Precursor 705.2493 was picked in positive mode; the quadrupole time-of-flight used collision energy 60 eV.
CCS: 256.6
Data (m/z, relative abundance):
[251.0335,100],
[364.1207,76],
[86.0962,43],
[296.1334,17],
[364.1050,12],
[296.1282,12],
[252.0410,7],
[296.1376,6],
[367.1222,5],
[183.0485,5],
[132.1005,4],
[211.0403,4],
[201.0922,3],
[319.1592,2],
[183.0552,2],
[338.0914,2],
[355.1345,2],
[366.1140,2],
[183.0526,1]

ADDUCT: [2M+Na]+
NEUTRAL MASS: 341.1297
FORMULA: C16H23NO5S
DIAGNOSTIC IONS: 86.0962 = leucine/isoleucine immonium
SMILES: O=C(O)C(CC(C)C)NC(=O)Cc1cccc(S(=O)(=O)CC)c1
